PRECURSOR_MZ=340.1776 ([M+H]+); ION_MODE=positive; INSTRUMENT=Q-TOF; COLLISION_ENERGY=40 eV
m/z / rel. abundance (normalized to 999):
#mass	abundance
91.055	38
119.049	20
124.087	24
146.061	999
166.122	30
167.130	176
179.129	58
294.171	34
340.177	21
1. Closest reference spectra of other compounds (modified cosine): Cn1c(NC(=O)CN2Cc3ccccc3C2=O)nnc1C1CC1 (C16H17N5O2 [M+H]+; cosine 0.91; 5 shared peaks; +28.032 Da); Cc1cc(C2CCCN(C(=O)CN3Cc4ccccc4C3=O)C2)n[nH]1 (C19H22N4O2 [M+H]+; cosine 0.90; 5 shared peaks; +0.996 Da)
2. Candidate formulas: C15H30FNO2S2 (+0.4 ppm), C18H21N5O2 (+2.4 ppm), C17H25NO6 (+6.3 ppm), C15H25N5O2S (-7.6 ppm), C13H19F2N9 (-8.3 ppm); 33 CHNOPSFCl formulas within 10 ppm
3. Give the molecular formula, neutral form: C18H21N5O2
4. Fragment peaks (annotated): 294.171 C17H20N5+; 179.129 C9H15N4+; 167.130 C8H15N4+; 146.061 C9H8NO+; 91.055 C7H7+
5. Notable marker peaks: 91.055 = benzyl/tropylium
6. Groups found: amide; lactam; benzene ring
7. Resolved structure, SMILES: CC(C)c1nnc2n1CCN(C(=O)CN1Cc3ccccc3C1=O)C2
